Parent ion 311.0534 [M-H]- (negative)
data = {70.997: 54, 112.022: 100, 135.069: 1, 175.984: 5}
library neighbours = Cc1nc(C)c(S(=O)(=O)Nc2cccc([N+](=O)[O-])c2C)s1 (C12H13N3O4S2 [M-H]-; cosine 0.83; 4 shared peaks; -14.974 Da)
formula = C13H16N2O3S2
smiles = CCc1ccc(O)c(NS(=O)(=O)c2sc(C)nc2C)c1
name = N-(5-ethyl-2-hydroxyphenyl)-2,4-dimethyl-1,3-thiazole-5-sulfonamide
instrument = Bruker timsTOF Pro 2
collision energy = 40 eV
ccs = 167.3
